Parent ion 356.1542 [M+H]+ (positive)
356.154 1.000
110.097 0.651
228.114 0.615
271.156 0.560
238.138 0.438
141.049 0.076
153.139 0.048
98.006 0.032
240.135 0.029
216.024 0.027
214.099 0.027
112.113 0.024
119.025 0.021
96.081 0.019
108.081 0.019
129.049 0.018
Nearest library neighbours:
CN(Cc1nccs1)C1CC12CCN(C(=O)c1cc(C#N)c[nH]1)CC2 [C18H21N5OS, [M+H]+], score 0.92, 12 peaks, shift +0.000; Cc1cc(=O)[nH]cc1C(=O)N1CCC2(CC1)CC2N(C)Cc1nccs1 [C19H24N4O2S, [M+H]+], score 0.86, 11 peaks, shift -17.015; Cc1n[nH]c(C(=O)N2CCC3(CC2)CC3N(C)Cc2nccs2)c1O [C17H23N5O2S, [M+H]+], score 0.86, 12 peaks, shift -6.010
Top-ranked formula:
C18H21N5OS
What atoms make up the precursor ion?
C18H22N5OS+
Which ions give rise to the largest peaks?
271.156 C15H19N4O+; 238.138 C12H20N3S+; 228.114 C13H14N3O+; 153.139 C9H17N2+; 141.049 C6H9N2S+; 110.097 C7H12N+; 98.006 C4H4NS+
How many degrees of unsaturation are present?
11
Which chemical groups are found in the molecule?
amide; tertiary amine; nitrile; piperidine; thiazole
Name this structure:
4-(1-{methyl[(1,3-thiazol-2-yl)methyl]amino}-6-azaspiro[2.5]octane-6-carbonyl)-1H-pyrrole-2-carbonitrile
Top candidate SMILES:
CN(Cc1nccs1)C1CC12CCN(C(=O)c1c[nH]c(C#N)c1)CC2
Which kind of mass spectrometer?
Bruker timsTOF Pro 2
Which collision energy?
20 eV
CCS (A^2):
184.5
